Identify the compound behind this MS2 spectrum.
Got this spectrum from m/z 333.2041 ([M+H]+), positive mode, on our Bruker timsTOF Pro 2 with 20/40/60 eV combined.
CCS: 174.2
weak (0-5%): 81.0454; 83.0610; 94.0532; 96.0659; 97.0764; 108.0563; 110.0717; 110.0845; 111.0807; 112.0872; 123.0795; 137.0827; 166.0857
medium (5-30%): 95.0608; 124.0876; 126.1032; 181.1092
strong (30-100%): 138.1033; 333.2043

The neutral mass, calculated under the [M+H]+ assumption, is 333.2041 - 1.0073 = 332.1968 Da.
Elemental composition C16H24N6O2 (+2.3 ppm, RDBE 8), picked from 28 formulas within 10 ppm.
How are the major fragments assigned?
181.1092 C8H13N4O+, loss of C8H12N2O
138.1033 C7H12N3+, loss of C9H13N3O2
126.1032 C6H12N3+, loss of C10H13N3O2
124.0876 C6H10N3+, loss of C10H15N3O2
95.0608 C5H7N2+, loss of C11H18N4O2
94.0532 C5H6N2+, loss of C11H19N4O2
Fragment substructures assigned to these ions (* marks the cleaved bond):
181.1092 *C(=O)NCc1cnc(N(C)C)n1C
138.1033 *Cc1cnc(N(C)C)n1C
126.1032 *c1cnc(N(C)C)n1C
124.0876 *c1cnc(N(C)C)n1C
Here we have (2R,3R)-N-{[2-(dimethylamino)-1-methyl-1H-imidazol-5-yl]methyl}-2-(1H-pyrazol-4-yl)oxane-3-carboxamide, C16H24N6O2, whose SMILES is c1nc(N(C)C)n(C)c1CNC(=O)C1CCCOC1c1cn[nH]c1.
